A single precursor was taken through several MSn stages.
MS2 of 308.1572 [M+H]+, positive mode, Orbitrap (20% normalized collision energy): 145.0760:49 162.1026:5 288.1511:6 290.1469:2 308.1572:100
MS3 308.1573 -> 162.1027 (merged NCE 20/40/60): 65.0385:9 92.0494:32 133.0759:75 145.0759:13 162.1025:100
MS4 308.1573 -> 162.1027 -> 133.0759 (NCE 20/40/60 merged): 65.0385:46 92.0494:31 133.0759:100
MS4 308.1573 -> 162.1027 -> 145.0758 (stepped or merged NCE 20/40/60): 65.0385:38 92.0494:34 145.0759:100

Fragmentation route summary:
C16H20F2N3O+ -(C7H8F2O)-> C9H12N3+ -(CH3N)-> C8H9N2+
C16H20F2N3O+ -(C7H8F2O)-> C9H12N3+ -(H3N)-> C9H9N2+
- Formula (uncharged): C16H19F2N3O
- Molecular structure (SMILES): O=C(NCCc1nc2ccccc2[nH]1)C1CCCC(F)(F)C1
